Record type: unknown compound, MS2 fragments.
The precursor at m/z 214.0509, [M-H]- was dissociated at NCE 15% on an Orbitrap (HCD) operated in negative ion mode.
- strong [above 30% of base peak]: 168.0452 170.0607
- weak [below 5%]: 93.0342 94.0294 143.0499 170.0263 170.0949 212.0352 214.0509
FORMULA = C12H9NO3
GROUPS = carboxylic acid; benzene ring; pyridine
SMILES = O=C(O)c1ccncc1Oc1ccccc1
